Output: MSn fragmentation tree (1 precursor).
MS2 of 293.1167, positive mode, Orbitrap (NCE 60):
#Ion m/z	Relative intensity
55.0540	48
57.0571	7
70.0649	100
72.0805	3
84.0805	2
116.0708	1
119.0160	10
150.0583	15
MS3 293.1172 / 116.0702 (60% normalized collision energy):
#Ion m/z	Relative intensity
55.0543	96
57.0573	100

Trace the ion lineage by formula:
C11H21N2O5S+, minus C6H11NO3S gives C5H10NO2+
Identify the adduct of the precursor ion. [M+H]+
Top-ranked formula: C11H20N2O5S
Report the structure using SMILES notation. CC(C)C(NC(=O)N(C)C1CCS(=O)(=O)C1)C(=O)O
